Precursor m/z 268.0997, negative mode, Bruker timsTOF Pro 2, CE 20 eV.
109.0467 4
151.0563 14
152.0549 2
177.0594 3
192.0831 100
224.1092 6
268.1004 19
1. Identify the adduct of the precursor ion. [M-H]-
2. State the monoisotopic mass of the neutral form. 269.1063
3. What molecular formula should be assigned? C13H16FNO4
4. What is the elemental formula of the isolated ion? C13H15FNO4-
5. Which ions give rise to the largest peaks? 224.1092 C12H15FNO2-, 192.0831 C11H11FNO-, 109.0467 C7H6F-
6. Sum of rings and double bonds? 6
7. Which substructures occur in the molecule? carboxylic acid; amide; methoxy; benzene ring; aryl fluoride
8. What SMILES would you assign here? COCC(C)(NC(=O)c1cc(C)cc(F)c1)C(=O)O
